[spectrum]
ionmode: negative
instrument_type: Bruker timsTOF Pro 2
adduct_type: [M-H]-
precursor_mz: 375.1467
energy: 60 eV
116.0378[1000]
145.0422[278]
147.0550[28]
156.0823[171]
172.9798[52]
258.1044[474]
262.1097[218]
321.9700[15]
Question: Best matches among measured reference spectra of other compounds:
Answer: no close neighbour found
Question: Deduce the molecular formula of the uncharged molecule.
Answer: C21H20N4O3
Question: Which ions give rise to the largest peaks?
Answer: 258.1044 C17H12N3-; 156.0823 C11H10N-; 145.0422 C8H5N2O-; 116.0378 C7H4N2-
Question: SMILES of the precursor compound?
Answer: O=C1COCC(CC2CN(C(=O)c3ccc4[nH]ncc4c3)c3ccccc32)N1
